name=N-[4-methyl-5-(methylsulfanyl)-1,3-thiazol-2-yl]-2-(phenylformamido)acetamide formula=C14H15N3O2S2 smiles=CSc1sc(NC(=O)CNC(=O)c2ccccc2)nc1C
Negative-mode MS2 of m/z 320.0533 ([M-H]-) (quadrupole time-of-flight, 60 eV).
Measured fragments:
s > 30 %: 143.982 170.970. m 5–30 %: 77.041 111.002 111.005 112.011 116.052 142.975 160.039 160.042. w ≤ 5 %: 111.009 129.978 132.046 144.979 159.005.
CCS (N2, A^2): 179.3
